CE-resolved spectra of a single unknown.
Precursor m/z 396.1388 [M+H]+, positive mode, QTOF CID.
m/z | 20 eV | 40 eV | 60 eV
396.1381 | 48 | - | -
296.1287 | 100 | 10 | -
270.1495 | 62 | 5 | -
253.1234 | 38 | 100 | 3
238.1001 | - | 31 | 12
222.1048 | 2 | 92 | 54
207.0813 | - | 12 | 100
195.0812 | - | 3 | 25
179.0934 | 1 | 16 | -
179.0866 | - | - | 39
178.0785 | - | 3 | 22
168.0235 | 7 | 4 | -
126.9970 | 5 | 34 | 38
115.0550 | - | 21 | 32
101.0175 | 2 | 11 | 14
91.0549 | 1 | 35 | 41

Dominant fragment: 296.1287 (C18H18NO3+) at low energy, 207.0813 (C15H11O+) at high energy.
{"fragments": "296.1287 C18H18NO3+, 270.1495 C17H20NO2+, 253.1234 C17H17O2+, 207.0813 C15H11O+, 195.0812 C14H11O+, 179.0934 C10H13NO2+, 179.0866 C14H11+, 178.0785 C14H10+", "formula": "C21H21N3O3S", "name": "6,7-dimethoxy-1-phenyl-N-(1,3-thiazol-2-yl)-1,2,3,4-tetrahydroisoquinoline-2-carboxamide", "smiles": "COc1cc2c(cc1OC)C(c1ccccc1)N(C(=O)Nc1nccs1)CC2"}
